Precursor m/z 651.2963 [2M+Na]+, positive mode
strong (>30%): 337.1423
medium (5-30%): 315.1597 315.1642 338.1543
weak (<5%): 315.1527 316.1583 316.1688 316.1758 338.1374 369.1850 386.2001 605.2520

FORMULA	C17H19FN4O
INSTRUMENT	Bruker timsTOF Pro 2
COLLISION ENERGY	40 eV
CCS	250.1
